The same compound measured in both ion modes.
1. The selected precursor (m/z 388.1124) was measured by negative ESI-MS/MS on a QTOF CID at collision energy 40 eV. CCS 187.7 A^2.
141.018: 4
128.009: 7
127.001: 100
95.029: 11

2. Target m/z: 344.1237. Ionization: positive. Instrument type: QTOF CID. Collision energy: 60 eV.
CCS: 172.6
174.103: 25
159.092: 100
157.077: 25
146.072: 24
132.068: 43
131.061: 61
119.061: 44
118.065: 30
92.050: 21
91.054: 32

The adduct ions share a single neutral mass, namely 343.1142 from 388.1124 as [M+HCOO]-, 343.1164 from 344.1237 as [M+H]+.
Q: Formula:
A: C18H18FN3OS
Q: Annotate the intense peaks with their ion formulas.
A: from the [M+HCOO]- precursor, 141.018 C7H6FS-, 127.001 C6H4FS-
Q: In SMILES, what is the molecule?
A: CCn1c(CNC(=O)CSc2ccc(F)cc2)nc2ccccc21
